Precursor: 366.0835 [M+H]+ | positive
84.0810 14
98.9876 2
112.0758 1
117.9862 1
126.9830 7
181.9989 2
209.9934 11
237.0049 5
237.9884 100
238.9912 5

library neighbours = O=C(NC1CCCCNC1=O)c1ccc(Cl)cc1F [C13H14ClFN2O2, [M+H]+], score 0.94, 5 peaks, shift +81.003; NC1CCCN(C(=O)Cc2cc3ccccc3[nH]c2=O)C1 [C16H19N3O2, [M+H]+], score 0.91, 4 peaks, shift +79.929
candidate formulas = C14H15ClF3N3O3 (+2.2 ppm), C12H17ClF5N3S (+2.8 ppm), C11H20N5O3PS2 (+4.7 ppm), C11H16ClN5O7 (+6.6 ppm), C17H20ClN3S2 (-6.8 ppm); 124 CHNOPSFCl formulas within 10 ppm
formula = C14H15ClF3N3O3
fragments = 237.9884 C8H4ClF3NO2+; 237.0049 C8H5ClF3N2O+; 209.9934 C7H4ClF3NO+; 84.0810 C5H10N+
smiles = O=C(NC1CCCCNC1=O)c1cnc(OCC(F)(F)F)c(Cl)c1
instrument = Bruker timsTOF Pro 2
collision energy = 40 eV
ccs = 244.7
